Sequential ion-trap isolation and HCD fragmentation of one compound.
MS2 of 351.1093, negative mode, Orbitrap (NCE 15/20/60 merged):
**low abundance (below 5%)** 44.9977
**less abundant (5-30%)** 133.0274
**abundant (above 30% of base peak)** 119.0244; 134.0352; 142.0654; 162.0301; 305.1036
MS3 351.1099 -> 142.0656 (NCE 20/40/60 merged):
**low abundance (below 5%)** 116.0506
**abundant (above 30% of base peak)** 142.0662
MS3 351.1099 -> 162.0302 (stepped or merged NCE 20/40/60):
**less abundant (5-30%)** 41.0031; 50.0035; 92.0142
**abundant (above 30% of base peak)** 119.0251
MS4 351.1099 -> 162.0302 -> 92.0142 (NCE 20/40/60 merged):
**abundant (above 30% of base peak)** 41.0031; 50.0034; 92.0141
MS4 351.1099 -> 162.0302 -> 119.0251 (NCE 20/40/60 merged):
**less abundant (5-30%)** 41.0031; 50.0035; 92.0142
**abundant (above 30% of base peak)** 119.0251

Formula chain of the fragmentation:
C18H15N4O4- -(C8H7N3O4)-> C10H8N-
C18H15N4O4- -(C11H11NO2)-> C7H4N3O2- -(C2H2N2O)-> C5H2NO-
C18H15N4O4- -(C11H11NO2)-> C7H4N3O2- -(CHNO)-> C6H3N2O-
- PRECURSOR_TYPE: [M+HCOO]-
- Molecular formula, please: C17H14N4O2
- What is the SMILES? c1[nH]c(=O)ccc1-c1noc(CCc2c[nH]c3ccccc23)n1
- What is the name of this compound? 5-{5-[2-(1H-INDOL-3-YL)ETHYL]-1,2,4-OXADIAZOL-3-YL}-1,2-DIHYDROPYRIDIN-2-ONE
